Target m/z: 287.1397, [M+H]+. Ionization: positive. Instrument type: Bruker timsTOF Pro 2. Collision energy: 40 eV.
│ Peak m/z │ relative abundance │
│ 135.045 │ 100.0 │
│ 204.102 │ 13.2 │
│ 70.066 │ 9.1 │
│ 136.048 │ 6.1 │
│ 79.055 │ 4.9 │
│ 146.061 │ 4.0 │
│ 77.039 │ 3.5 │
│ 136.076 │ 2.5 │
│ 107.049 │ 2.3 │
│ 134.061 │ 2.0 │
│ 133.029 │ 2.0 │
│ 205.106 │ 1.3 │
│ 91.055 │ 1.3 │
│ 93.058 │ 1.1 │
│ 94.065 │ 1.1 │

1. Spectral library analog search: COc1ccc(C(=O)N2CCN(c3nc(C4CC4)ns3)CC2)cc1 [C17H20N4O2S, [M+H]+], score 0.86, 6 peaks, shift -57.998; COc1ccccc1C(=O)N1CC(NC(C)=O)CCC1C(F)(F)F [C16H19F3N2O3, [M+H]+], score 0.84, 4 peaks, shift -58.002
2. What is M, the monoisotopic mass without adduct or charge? 286.1317
3. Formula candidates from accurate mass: C7H20FN6O3P (+2.0 ppm), C16H18N2O3 (+2.4 ppm), C8H22N4O5S (+4.7 ppm); 30 CHNOPSFCl formulas within 10 ppm
4. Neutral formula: C16H18N2O3
5. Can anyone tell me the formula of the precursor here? C16H19N2O3+
6. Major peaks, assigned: 204.102 C12H14NO2+, 146.061 C9H8NO+, 135.045 C8H7O2+, 79.055 C6H7+, 70.066 C4H8N+
7. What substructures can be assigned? carboxylic acid, tertiary amine, benzene ring, pyrrolidine
8. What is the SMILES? C1CC(c2cc(C)on2)N(Cc2ccccc2C(=O)O)C1
